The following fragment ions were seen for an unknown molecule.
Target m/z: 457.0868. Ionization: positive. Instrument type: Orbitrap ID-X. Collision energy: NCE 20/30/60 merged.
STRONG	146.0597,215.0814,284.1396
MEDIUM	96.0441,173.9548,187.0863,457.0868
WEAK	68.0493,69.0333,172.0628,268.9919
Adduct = [M+H]+
Formula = C21H21BrN4O3
Rdbe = 13
Smiles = COc1cccc(-c2cc(C(=O)N3CCC(Oc4ncccc4Br)C3)n(C)n2)c1
